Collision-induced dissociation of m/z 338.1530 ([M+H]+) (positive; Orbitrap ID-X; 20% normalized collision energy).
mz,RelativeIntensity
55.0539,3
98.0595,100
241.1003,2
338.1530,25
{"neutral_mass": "337.1460", "candidate_formulas": "C14H25FNO5P (+0.8 ppm), C16H23N3O3S (-0.9 ppm), C16H20F5NO (-2.3 ppm), C9H20FN9O2S (+3.7 ppm); 24 CHNOPSFCl formulas within 5 ppm", "formula": "C16H23N3O3S", "fragments": "98.0595 C5H8NO+, 55.0539 C4H7+", "groups": "sulfonamide; urea; benzene ring; piperazine; pyrrolidine", "smiles": "Cc1ccc(S(=O)(=O)N2CCN(C(=O)N3CCCC3)CC2)cc1"}
